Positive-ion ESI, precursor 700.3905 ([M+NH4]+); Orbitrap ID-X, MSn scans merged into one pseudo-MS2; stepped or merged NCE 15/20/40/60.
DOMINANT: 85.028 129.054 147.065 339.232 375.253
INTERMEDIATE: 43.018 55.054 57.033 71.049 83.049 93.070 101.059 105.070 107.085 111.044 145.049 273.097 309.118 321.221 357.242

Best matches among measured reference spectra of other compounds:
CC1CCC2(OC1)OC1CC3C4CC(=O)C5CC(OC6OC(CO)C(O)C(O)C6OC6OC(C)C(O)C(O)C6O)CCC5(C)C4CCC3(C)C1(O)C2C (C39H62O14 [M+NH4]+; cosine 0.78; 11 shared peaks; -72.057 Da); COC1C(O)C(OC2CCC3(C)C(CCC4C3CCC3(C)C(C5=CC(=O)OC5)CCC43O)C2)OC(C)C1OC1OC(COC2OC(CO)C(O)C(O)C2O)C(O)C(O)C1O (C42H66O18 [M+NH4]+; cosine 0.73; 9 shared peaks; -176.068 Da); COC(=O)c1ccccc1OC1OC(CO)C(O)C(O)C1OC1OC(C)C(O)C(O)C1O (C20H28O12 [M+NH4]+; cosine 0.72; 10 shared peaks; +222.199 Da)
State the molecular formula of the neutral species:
C35H54O13
Assigned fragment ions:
375.253 C23H35O4+; 339.232 C23H31O2+; 147.065 C6H11O4+; 129.054 C6H9O3+; 85.028 C4H5O2+
Going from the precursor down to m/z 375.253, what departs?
C12H23NO9
Which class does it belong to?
Steroids and steroid derivatives / Steroid lactones
Assign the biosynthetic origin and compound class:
Terpenoids > Steroids
Structural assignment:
CC12CCC(OC3OC(C)C(O)C(O)C3OC3OC(CO)C(O)C(O)C3O)CC1CCC1C2CCC2(C)C(C3=CC(=O)OC3)CCC12O
Source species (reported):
Digitalis lanata
